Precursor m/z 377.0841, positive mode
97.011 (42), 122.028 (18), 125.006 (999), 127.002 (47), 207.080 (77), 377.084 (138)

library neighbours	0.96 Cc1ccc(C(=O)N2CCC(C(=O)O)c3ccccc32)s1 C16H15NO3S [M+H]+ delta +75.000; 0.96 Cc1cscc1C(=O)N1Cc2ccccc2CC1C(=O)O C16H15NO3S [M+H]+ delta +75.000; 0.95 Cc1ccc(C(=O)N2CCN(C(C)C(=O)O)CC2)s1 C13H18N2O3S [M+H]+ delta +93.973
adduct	[M+H]+
formula	C14H20N2O6S2
fragments	207.080 C7H15N2O3S+; 125.006 C6H5OS+; 97.011 C5H5S+
rdbe	6
smiles	Cc1ccc(C(=O)N2CCOC(CN(CC(=O)O)S(C)(=O)=O)C2)s1
instrument	Bruker timsTOF Pro 2
collision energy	stepped 20/40/60 eV
ccs	179.7
